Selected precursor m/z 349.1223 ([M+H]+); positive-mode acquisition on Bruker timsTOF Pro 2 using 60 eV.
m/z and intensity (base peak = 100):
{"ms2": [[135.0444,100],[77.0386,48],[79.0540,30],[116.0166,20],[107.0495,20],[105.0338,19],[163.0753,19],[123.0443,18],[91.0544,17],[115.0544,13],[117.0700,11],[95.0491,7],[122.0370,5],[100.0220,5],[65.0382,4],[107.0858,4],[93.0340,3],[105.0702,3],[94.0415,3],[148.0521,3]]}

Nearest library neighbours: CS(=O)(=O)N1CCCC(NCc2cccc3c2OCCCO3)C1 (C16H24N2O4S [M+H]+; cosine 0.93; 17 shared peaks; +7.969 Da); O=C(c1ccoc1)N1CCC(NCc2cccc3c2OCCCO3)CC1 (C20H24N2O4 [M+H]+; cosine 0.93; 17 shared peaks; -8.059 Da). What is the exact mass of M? 348.1144. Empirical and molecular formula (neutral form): C17H20N2O4S. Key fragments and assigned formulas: 163.0753 C10H11O2+; 135.0444 C8H7O2+; 123.0443 C7H7O2+; 116.0166 C4H6NOS+; 107.0495 C7H7O+; 105.0338 C7H5O+; 79.0540 C6H7+; 77.0386 C6H5+. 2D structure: Cc1csc(=O)n1CCC(=O)NCc1cccc2c1OCCCO2.
